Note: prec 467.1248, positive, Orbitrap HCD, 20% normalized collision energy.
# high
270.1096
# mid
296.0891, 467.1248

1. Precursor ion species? [M+H]+
2. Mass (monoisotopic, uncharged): 466.1174
3. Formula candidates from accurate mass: C22H21F3N2O4S (+0.2 ppm), C21H23ClF4O5 (+1.1 ppm), C26H24FO3PS (+1.6 ppm); 192 CHNOPSFCl formulas within 5 ppm
4. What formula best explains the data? C22H21F3N2O4S
5. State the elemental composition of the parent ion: C22H22F3N2O4S+
6. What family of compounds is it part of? Benzenoids > Benzene and substituted derivatives > Anilides
7. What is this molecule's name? Esaxerenone
8. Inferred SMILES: Cc1c(C(=O)Nc2ccc(S(C)(=O)=O)cc2)cn(CCO)c1-c1ccccc1C(F)(F)F
